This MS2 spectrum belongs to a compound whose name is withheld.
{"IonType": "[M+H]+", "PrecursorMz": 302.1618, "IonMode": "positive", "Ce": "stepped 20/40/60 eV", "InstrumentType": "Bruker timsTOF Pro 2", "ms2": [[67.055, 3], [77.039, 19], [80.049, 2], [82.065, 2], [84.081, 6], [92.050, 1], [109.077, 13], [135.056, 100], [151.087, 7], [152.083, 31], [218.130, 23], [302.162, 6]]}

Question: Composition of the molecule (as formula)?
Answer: C15H19N5O2
Question: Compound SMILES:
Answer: C1CCCC1(NC(=O)c1cc(C2CC2)[nH]n1)c1noc(C)n1
Question: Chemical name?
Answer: 5-cyclopropyl-N-[1-(5-methyl-1,2,4-oxadiazol-3-yl)cyclopentyl]-1H-pyrazole-3-carboxamide
